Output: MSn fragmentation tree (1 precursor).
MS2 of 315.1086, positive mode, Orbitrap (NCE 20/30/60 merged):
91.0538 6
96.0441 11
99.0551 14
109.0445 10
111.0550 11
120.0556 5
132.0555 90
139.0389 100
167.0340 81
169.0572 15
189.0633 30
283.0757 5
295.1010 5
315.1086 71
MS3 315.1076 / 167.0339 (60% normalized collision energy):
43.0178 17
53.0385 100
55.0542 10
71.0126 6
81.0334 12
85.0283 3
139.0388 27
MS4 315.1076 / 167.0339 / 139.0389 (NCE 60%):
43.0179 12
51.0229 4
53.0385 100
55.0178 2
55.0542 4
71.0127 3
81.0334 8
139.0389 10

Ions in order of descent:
C15H15N4O4+, minus C7H8N4 gives C8H7O4+, minus CO gives C7H7O3+
{"adduct": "[M+H]+", "formula": "C15H14N4O4", "smiles": "Cc1cc(=O)c(OCC(=O)NCc2nnc3ccccn23)co1"}
